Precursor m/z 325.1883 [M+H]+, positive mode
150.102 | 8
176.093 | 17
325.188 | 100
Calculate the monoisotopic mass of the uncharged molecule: 324.1811. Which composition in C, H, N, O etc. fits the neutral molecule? C16H20N8. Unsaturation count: 11. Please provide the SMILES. CCc1cnc(N2CCN(c3ncnc4c3ncn4C)CC2)nc1. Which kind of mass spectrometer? Orbitrap ID-X. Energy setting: NCE 20.
